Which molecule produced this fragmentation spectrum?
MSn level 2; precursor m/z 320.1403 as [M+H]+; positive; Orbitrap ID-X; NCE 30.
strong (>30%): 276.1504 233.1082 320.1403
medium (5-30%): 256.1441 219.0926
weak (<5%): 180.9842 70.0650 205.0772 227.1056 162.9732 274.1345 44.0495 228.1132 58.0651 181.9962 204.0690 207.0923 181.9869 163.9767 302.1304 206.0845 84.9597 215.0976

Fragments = 276.1504 C15H19FN3O+; 256.1441 C15H18N3O+; 233.1082 C13H14FN2O+; 219.0926 C12H12FN2O+; 70.0650 C4H8N+
Neutral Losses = CO2 (carbon dioxide) to 276.1504
Formula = C16H18FN3O3
Rdbe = 9
Groups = carboxylic acid, secondary amine, aniline nitrogen, benzene ring, pyridine, piperazine, aryl fluoride
Smiles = CCn1cc(C(=O)O)c(=O)c2cc(F)c(N3CCNCC3)cc21
Name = norfloxacin
